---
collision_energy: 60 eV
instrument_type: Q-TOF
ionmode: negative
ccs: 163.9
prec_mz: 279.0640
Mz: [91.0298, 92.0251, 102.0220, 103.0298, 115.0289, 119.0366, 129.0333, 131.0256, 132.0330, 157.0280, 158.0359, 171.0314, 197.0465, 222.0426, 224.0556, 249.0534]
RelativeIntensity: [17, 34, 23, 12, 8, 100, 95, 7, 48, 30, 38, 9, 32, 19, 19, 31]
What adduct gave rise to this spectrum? [M-H]-
Formula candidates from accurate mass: C13H8N6O2 (+1.4 ppm), C7H10F2N6O4 (-6.7 ppm), C8H14FN4O4P (-8.5 ppm); 46 CHNOPSFCl formulas within 10 ppm
Determine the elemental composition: C13H8N6O2
Assign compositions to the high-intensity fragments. 171.0314 C8H3N4O-; 131.0256 C7H3N2O-; 119.0366 C5H3N4-; 115.0289 C7H3N2-; 103.0298 C6H3N2-
Functional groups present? benzene ring, imidazole
SMILES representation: O=c1[nH]c2cccc(-c3nc(-c4cnccn4)no3)c2[nH]1
